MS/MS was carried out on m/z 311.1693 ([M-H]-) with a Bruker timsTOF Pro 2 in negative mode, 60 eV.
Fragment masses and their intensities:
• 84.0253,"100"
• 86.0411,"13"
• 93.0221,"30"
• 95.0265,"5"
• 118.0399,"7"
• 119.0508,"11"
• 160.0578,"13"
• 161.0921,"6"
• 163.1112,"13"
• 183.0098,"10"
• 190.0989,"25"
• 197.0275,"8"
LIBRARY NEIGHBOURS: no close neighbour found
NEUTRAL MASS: 312.1762
CANDIDATE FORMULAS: C15H22F2N4O (+1.3 ppm), C8H19F3N10 (+6.3 ppm), C14H30Cl2N2O (+9.8 ppm); 25 CHNOPSFCl formulas within 10 ppm
FORMULA: C15H22F2N4O
NAME: N-(3-cyclohexyl-1-methyl-1H-pyrazol-4-yl)-3,3-difluoropyrrolidine-1-carboxamide
SMILES: Cn1cc(NC(=O)N2CCC(F)(F)C2)c(C2CCCCC2)n1
